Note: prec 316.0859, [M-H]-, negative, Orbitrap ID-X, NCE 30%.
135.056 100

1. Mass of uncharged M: 317.0931
2. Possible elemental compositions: C16H16ClN3O2 (+0.2 ppm), C13H20Cl2F3N (+2.2 ppm), C14H12FN5O3 (+2.4 ppm), C10H17F2NO8 (+3.0 ppm), C12H14F3N5S (+3.1 ppm); 25 CHNOPSFCl formulas within 5 ppm
3. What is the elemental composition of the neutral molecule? C16H16ClN3O2
4. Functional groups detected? amide, benzene ring, pyrimidine, aryl chloride
5. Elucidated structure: O=C(NCCn1cnc(C2CC2)cc1=O)c1ccc(Cl)cc1
